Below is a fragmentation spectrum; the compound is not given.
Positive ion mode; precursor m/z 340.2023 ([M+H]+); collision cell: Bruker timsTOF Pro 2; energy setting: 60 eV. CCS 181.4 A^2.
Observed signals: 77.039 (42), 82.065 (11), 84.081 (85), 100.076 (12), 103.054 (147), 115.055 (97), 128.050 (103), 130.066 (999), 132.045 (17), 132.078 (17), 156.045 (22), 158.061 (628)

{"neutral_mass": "339.1947", "diagnostic_ions": "84.081 = tetrahydropyridinium (piperidine type), 77.039 = phenyl", "formula": "C20H25N3O2", "groups": "lactam, tertiary amine, benzene ring, pyridine, piperidine", "smiles": "N1(C2CCCN(Cc3cc4ccccc4[nH]c3=O)C2)CCCCC1=O"}
